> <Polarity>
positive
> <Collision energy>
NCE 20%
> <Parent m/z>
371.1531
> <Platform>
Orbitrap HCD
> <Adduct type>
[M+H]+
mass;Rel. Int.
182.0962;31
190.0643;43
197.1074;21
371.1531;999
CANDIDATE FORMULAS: C19H22N4O2S (-1.4 ppm), C19H28ClO3P (-1.7 ppm), C18H26O6S (+2.2 ppm), C15H25ClF2N2O4 (-3.4 ppm), C10H22F4N4O6 (-4.7 ppm); 44 CHNOPSFCl formulas within 5 ppm
FORMULA: C19H22N4O2S
SMILES: Cc1cnn(C)c1S(=O)(=O)N(C)C(C)c1cccc(-c2ccncc2)c1
